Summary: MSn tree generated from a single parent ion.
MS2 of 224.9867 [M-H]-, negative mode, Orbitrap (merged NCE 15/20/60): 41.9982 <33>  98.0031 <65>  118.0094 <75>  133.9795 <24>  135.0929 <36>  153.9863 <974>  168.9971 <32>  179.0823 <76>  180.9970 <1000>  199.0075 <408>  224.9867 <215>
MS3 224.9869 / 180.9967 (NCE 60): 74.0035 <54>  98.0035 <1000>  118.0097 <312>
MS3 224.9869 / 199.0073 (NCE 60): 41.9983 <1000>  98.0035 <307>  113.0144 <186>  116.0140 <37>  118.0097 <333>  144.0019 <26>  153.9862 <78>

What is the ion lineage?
C9H3ClFN2O2-, minus CO2 gives C8H3ClFN2-
Q: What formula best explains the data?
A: C9H4ClFN2O2
Q: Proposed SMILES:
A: O=C(O)c1ncc2cc(Cl)c(F)cc2n1
